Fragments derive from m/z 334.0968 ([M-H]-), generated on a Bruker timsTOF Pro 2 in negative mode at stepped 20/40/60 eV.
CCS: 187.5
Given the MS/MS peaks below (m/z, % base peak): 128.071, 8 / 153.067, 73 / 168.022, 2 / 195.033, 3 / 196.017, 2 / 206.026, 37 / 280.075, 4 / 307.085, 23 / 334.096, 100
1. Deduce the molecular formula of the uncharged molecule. C16H18ClN3O3
2. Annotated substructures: amide; benzene ring; aryl chloride
3. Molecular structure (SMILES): Cc1cc(C(=O)NCc2nnc(C3CCCOC3)o2)ccc1Cl
